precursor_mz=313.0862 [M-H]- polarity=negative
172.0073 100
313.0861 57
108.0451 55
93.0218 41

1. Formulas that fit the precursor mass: C13H18N2O5S (-0.5 ppm), C16H23ClS2 (+1.6 ppm), C7H16F2N8S2 (+8.7 ppm), C13H18F4O2S (-9.2 ppm); 63 CHNOPSFCl formulas within 10 ppm
2. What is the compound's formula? C13H18N2O5S
3. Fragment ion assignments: 172.0073 C6H6NO3S-; 108.0451 C6H6NO-; 93.0218 C5H3NO-
4. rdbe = 6
5. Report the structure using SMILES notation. COc1cncc(S(=O)(=O)N2CCCC(C)C2C(=O)O)c1
6. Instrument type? Bruker timsTOF Pro 2
7. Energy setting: 20/40/60 eV combined
8. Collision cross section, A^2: 164.9
